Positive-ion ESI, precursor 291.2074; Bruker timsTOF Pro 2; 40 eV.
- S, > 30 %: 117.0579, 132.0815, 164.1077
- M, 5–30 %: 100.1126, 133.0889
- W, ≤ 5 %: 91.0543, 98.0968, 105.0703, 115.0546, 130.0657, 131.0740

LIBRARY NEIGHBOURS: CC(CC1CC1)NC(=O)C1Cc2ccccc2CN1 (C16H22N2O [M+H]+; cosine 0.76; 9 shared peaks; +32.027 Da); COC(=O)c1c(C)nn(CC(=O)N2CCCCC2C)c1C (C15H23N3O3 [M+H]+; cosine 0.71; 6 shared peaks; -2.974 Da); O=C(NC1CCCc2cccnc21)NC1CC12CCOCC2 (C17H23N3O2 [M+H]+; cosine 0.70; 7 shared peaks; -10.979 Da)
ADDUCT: [M+H]+
FORMULA: C17H26N2O2
GROUPS: amide, methoxy, aniline nitrogen, benzene ring, piperidine
SMILES: COCc1cccc(NC(C)C(=O)N2CCC(C)CC2)c1
NAME: 2-{[3-(methoxymethyl)phenyl]amino}-1-(4-methylpiperidin-1-yl)propan-1-one
